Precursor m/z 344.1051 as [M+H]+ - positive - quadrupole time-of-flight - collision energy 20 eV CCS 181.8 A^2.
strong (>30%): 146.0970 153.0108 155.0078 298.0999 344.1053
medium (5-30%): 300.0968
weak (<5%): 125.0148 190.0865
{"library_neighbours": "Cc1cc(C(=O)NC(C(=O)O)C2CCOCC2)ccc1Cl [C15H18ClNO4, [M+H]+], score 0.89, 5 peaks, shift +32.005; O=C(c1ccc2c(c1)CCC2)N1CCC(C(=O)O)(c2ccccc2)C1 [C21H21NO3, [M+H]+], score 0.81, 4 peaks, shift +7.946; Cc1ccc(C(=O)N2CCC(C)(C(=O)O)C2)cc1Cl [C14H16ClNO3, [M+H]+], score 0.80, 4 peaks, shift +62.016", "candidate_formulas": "C19H18ClNO3 (+0.9 ppm), C14H21ClF3NOS (-1.8 ppm), C10H23ClN5O2PS (-5.9 ppm); 80 CHNOPSFCl formulas within 10 ppm", "formula": "C19H18ClNO3", "smiles": "Cc1ccc(C(=O)N2CCC(C(=O)O)(c3ccccc3)C2)cc1Cl"}
